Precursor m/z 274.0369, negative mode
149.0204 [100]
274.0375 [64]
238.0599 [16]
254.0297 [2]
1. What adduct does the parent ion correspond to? [M-H]-
2. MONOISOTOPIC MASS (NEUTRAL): 275.0437
3. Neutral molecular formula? C11H9ClF3N3
4. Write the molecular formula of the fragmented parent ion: C11H8ClF3N3-
5. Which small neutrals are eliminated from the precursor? ClH (hydrogen chloride) to 238.0599
6. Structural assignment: FC(F)(F)c1c[nH]c(NCc2ccccc2Cl)n1
7. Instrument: Bruker timsTOF Pro 2
8. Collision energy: 20 eV
